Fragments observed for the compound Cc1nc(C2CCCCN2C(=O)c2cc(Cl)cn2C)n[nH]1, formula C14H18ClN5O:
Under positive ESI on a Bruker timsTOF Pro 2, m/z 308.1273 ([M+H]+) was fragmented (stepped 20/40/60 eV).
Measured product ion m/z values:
strong (>30%): 142.006 193.109
medium (5-30%): 78.034 87.000 114.011 150.103 308.128
weak (<5%): 122.072 136.088 148.088 176.082 225.081
